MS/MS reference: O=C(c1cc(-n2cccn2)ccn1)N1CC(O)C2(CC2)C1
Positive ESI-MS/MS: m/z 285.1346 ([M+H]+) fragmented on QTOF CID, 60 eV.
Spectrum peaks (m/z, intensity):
mz Abund ion
144.056 100 C8H6N3+
76.020 71 C5H2N+
117.046 24 C7H5N2+
90.035 13 C6H4N+
69.046 10 C3H5N2+
75.012 9 C5HN+
143.049 3
